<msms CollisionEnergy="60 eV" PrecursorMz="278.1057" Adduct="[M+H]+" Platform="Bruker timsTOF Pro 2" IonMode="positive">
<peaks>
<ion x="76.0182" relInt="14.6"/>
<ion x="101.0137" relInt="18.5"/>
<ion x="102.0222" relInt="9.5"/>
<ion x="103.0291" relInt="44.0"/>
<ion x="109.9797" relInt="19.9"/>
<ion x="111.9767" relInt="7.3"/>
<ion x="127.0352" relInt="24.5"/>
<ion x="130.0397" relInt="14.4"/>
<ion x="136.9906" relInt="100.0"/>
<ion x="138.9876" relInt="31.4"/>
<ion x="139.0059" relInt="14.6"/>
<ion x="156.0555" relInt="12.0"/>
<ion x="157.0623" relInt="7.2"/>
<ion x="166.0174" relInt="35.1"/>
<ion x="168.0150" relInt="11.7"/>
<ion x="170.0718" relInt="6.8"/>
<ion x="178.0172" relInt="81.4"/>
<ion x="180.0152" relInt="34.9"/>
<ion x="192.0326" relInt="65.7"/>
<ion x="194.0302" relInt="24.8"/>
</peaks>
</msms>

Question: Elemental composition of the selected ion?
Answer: C14H17ClN3O+
Question: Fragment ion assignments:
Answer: 192.0326 C9H7ClN3+, 178.0172 C8H5ClN3+, 136.9906 C6H2ClN2+
Question: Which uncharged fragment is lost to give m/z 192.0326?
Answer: C5H10O
Question: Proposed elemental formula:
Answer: C14H16ClN3O
Question: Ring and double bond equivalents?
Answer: 8
Question: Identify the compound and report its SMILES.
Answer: C1CC1N(CC1CCOC1)c1ncc(C#N)cc1Cl
